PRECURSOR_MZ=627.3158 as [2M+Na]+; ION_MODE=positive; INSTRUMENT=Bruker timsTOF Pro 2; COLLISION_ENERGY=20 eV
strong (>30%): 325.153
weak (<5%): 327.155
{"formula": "C17H22N2O3"}
